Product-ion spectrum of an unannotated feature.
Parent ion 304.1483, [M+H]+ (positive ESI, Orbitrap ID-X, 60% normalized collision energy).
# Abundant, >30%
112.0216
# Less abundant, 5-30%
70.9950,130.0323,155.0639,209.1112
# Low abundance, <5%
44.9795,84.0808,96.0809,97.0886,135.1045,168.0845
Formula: C16H21N3OS
Smiles: c1(C)nc(CN2CCCC(COc3ccncc3)C2)cs1
